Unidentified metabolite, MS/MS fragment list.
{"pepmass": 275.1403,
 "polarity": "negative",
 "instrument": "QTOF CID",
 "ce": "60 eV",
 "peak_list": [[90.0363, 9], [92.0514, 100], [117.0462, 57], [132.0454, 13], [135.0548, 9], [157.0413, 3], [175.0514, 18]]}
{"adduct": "[M-H]-", "formula": "C15H20N2O3", "smiles": "NC(=O)c1ccc(NC(=O)CCC2CCCCO2)cc1", "name": "4-[3-(oxan-2-yl)propanamido]benzamide"}
